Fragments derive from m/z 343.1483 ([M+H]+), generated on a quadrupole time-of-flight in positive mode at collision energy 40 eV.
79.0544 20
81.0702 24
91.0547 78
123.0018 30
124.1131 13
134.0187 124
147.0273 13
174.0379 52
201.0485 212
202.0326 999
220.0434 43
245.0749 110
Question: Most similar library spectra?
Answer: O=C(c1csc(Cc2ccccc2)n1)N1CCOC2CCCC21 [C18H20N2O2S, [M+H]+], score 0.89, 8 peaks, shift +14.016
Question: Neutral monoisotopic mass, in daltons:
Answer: 342.1402
Question: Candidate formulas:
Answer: C19H22N2O2S (+2.4 ppm), C18H24ClFO3 (+3.6 ppm), C17H24FO4P (+4.1 ppm); 65 CHNOPSFCl formulas within 10 ppm
Question: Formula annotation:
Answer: C19H22N2O2S
Question: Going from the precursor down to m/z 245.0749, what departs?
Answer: C6H10O
Question: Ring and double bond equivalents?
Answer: 10
Question: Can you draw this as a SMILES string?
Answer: O=C(c1csc(Cc2ccccc2)n1)N1CCOCC2(CCC2)C1
Question: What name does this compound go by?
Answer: 9-(2-benzyl-1,3-thiazole-4-carbonyl)-6-oxa-9-azaspiro[3.6]decane
